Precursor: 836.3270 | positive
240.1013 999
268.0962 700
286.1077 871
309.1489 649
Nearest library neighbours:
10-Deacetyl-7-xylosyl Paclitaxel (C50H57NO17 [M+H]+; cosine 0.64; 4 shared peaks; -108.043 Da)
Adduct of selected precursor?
[M+H-H2O]+
Formula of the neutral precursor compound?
C47H51NO14
Name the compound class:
Diterpenoids
Output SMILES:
CC(=O)OC1C(=O)C2(C)C(O)CC3OCC3(OC(C)=O)C2C(OC(=O)c2ccccc2)C2(O)CC(OC(=O)C(O)C(NC(=O)c3ccccc3)c3ccccc3)C(C)=C1C2(C)C
Which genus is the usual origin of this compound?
Taxus
MS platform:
Orbitrap ID-X
Energy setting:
NCE 15
